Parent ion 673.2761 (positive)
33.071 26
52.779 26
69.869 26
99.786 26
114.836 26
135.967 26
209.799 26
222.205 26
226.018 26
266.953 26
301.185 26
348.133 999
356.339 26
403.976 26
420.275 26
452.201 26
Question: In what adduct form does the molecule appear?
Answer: [2M+Na]+
Question: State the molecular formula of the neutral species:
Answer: C18H19N3O3
Question: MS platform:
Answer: Bruker timsTOF Pro 2
Question: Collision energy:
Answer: 40 eV
Question: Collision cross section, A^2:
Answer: 235.7
